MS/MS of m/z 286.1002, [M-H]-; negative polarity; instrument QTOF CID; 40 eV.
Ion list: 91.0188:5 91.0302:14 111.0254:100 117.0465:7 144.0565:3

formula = C15H14FN3O2
groups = alcohol; nitrile; benzene ring; pyridine; aryl fluoride
smiles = N#Cc1ccc(NCC(O)COc2ccc(F)cc2)nc1
